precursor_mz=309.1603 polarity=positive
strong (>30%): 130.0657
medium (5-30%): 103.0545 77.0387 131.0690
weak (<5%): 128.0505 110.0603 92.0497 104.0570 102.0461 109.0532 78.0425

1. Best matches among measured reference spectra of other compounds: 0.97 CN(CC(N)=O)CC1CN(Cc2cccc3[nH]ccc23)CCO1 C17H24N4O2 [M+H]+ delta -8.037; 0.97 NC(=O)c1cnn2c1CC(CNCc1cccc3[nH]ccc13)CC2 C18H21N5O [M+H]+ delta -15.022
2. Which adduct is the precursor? [M+H]+
3. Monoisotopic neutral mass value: 308.1525
4. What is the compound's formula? C19H20N2O2
5. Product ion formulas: 130.0657 C9H8N+; 128.0505 C9H6N+; 110.0603 C6H8NO+; 103.0545 C8H7+; 77.0387 C6H5+
6. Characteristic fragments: 130.0657 = indolylmethyl (quinolinium), 77.0387 = phenyl
7. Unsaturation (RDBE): 11
8. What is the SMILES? CCCOc1ccccc1NC(=O)Cc1c[nH]c2ccccc12
9. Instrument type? Bruker timsTOF Pro 2
10. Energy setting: 60 eV
11. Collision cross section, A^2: 172.8
